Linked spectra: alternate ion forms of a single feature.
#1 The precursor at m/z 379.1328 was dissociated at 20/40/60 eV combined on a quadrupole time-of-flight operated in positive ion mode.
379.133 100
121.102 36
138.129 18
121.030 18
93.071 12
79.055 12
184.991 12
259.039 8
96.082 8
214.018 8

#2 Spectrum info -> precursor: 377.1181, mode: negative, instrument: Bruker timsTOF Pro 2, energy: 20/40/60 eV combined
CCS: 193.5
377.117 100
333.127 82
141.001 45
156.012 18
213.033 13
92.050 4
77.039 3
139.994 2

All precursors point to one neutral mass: 378.1255 from 379.1328 as [M+H]+; 378.1254 from 377.1181 as [M-H]-.
FORMULA	C18H22N2O5S
FRAGMENTS	from the [M-H]- precursor, 333.127 C17H21N2O3S-, 213.033 C8H9N2O3S-, 156.012 C6H6NO2S-, 141.001 C6H5O2S-, 92.050 C6H6N-
SMILES	O=C(O)c1ccc(S(=O)(=O)NCC(=O)N2C3CCC2CC2(CC2)C3)cc1
NAME	4-[(2-{8-azaspiro[bicyclo[3.2.1]octane-3,1'-cyclopropan]-8-yl}-2-oxoethyl)sulfamoyl]benzoic acid
